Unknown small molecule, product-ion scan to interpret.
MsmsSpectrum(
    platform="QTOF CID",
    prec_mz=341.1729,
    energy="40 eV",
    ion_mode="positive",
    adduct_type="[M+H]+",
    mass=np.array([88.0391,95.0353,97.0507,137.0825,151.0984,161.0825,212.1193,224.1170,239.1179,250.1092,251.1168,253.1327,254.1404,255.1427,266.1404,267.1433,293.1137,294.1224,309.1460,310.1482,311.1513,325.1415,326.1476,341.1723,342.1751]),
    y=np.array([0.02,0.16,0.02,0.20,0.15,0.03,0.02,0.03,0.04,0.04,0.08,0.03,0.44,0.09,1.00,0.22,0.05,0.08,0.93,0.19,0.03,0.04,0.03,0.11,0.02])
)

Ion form [M+H]+; neutral M computed as 341.1729 - 1.0073 = 340.1656.
Of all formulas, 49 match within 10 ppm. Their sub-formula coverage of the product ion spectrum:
C15H25N4O3P -2.4 ppm, 84%
C17H20N6O2 +2.5 ppm, 85%
C16H25ClN4O2 -2.9 ppm, 81%
C14H26F2N2O3S +7.1 ppm, 80%
Tie-break: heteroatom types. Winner C17H20N6O2 (+2.5 ppm, RDBE 11); runner-up C15H25N4O3P needs more element kinds.
Annotated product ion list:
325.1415 C16H17N6O2+, loss of CH4
309.1460 C16H17N6O+, loss of methanol (CH4O)
293.1137 C15H13N6O+, loss of C2H8O
266.1404 C15H16N5+, loss of C2H5NO2
254.1404 C14H16N5+, loss of C3H5NO2
Proposed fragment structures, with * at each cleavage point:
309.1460 *C(=O)NCc1ccc(Nc2cc(C(C)C)nc3ncnn23)cc1
266.1404 *Cc1ccc(Nc2cc(C(C)C)nc3ncnn23)cc1
254.1404 *c1ccc(Nc2cc(C(C)C)nc3ncnn23)cc1
The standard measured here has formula C17H20N6O2 and structure COC(=O)NCc1ccc(Nc2cc(C(C)C)nc3ncnn23)cc1.
